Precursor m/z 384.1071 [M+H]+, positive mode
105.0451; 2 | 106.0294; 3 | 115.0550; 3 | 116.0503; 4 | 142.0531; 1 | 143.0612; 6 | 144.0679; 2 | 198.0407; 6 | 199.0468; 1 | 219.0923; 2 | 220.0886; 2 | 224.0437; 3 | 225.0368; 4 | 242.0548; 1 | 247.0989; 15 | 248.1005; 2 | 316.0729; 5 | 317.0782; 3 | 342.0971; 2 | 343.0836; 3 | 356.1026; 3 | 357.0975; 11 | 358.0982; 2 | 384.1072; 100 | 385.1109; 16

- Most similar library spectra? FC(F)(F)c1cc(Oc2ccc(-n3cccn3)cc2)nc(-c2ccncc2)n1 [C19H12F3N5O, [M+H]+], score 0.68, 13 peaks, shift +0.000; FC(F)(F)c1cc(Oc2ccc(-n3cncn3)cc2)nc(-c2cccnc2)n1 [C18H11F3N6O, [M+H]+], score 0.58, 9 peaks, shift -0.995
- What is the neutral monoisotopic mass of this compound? 383.0994
- Deduce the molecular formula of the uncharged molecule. C19H12F3N5O
- Structure, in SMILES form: c1ccnn1-c1ccc(Oc2cc(C(F)(F)F)nc(-c3cccnc3)n2)cc1
- Which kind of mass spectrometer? Bruker timsTOF Pro 2
- Energy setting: 40 eV
- CCS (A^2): 180.7
